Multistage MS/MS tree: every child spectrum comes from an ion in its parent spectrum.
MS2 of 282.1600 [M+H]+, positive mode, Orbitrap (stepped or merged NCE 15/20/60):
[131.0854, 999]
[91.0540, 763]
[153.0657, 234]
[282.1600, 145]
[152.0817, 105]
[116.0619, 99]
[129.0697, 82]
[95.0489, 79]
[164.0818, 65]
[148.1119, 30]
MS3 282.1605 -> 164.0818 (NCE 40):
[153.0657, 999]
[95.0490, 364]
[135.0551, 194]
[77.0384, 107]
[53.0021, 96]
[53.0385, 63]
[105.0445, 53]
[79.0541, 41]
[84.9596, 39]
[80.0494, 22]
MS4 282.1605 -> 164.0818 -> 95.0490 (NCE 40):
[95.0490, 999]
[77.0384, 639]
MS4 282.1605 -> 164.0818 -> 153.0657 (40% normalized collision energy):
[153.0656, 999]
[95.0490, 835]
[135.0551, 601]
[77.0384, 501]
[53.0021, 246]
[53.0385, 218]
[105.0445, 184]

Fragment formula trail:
C17H20N3O+ -(C9H10)-> C8H10N3O+
Question: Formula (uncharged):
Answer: C17H19N3O
Question: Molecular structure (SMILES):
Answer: O=C(NC(c1ccccc1)C1CC1)c1cc(C2CC2)[nH]n1
